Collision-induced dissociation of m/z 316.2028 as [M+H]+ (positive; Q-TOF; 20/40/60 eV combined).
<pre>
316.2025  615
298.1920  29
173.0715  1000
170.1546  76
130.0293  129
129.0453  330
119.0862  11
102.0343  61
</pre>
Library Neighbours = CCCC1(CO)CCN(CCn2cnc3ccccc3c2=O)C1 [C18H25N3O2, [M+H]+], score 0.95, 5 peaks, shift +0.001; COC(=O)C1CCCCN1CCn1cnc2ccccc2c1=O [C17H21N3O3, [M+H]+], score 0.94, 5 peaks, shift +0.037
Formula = C18H25N3O2
Fragments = 173.0715 C10H9N2O+, 130.0293 C8H4NO+, 129.0453 C8H5N2+
Groups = alcohol; tertiary amine; benzene ring; pyrimidine
Smiles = CC1(C)CC(O)CCN(CCn2cnc3ccccc3c2=O)C1
